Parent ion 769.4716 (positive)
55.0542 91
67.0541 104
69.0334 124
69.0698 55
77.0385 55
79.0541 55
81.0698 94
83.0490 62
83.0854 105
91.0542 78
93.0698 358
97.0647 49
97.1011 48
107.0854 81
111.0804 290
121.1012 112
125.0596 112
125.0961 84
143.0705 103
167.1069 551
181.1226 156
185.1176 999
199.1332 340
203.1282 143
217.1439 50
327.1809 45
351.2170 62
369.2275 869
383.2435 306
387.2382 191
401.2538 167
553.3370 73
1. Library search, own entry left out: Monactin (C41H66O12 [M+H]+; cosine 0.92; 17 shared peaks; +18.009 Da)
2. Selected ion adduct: [M+H]+
3. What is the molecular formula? C41H68O13
4. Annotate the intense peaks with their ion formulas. 369.2275 C20H33O6+, 199.1332 C11H19O3+, 185.1176 C10H17O3+, 167.1069 C10H15O2+, 93.0698 C7H9+
5. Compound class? Tetracarboxylic acids and derivatives
6. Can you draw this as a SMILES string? CCC(O)CC1CCC(C(C)C(=O)OC(C)CC2CCC(C(C)C(=O)OC(C)CC3CCC(C(C)C(=O)OC(C)CC4CCC(C(C)C(=O)O)O4)O3)O2)O1
7. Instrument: Orbitrap ID-X, MSn scans merged into one pseudo-MS2
8. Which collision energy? merged NCE 15/20/40/60
